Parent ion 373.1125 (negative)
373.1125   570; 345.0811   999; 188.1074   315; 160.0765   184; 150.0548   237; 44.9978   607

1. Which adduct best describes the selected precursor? [M-H]-
2. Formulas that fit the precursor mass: C20H20ClFN2O2 (+0.1 ppm), C16H21F2N2O4P (-2.5 ppm), C18H24F2O2S2 (+3.2 ppm), C14H20F5N2O2P (+4.1 ppm); 61 CHNOPSFCl formulas within 5 ppm
3. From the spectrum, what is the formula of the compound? C20H20ClFN2O2
4. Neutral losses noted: C2H4 (ethylene) to 345.0811
5. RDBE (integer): 11
6. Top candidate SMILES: CC(=O)Nc1ccc(C2(C(=O)NCc3ccc(F)c(Cl)c3)CCC2)cc1
7. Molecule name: N-[(3-CHLORO-4-FLUOROPHENYL)METHYL]-1-(4-ACETAMIDOPHENYL)CYCLOBUTANE-1-CARBOXAMIDE
8. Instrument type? Orbitrap ID-X
9. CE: NCE 30%
